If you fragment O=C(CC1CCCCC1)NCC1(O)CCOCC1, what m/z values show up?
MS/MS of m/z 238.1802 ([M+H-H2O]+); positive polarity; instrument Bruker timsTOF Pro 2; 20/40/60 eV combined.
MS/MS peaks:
ABUNDANT, 30-100%: 96.081 [C6H10N+] 97.065 [C6H9O+] 97.102 [C7H13+] 114.092 [C6H12NO+] 208.170 [C13H22NO+] 238.181 [C14H24NO2+] | LESS ABUNDANT, 5-30%: 77.039 [C6H5+] 79.053 [C6H7+] 84.081 [C5H10N+] 98.062 [C5H8NO+] 125.097 [C8H13O+] 142.123 [C8H16NO+]
